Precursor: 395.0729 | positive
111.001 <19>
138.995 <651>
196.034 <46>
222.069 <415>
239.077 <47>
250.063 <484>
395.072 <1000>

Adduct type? [M+H]+
Formulas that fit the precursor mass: C19H15N4O2PS (+0.7 ppm), C15H20FO7PS (+1.2 ppm), C19H17Cl2FN2O2 (+1.3 ppm); 220 CHNOPSFCl formulas within 10 ppm
Which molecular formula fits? C19H17Cl2FN2O2
Q: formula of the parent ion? C19H18Cl2FN2O2+
Top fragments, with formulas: 250.063 C13H13ClNO2+; 196.034 C10H8ClFN+
Any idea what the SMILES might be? O=C(Nc1ccc(F)c(Cl)c1)C1CCN(C(=O)c2ccc(Cl)cc2)CC1
Which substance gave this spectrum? N-(3-chloro-4-fluorophenyl)-1-(4-chlorobenzoyl)piperidine-4-carboxamide
Instrument: Bruker timsTOF Pro 2
Collision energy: 20 eV
Collision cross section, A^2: 195.1
